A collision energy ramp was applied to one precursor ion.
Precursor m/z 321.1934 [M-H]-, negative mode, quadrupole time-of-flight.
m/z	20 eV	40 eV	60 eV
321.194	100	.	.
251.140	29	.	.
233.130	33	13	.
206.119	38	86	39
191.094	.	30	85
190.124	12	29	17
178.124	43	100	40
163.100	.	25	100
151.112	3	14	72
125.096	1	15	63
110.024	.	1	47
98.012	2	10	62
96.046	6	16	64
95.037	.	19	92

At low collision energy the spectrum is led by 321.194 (C16H25N4O3-); at high energy, 163.100 (C8H11N4-) takes over.
Fragmentation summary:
191.094 C9H11N4O-; 190.124 C12H16NO-; 178.124 C11H16NO-; 163.100 C8H11N4-; 151.112 C10H15O-; 125.096 C8H13O-; 110.024 C5H4NO2-; 96.046 C5H6NO-
Which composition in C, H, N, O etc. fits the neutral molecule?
C16H26N4O3
Connectivity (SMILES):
CN(C)c1noc(CNC(=O)C2CC(O)(C3CCCCC3)C2)n1
Name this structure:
3-cyclohexyl-N-{[3-(dimethylamino)-1,2,4-oxadiazol-5-yl]methyl}-3-hydroxycyclobutane-1-carboxamide
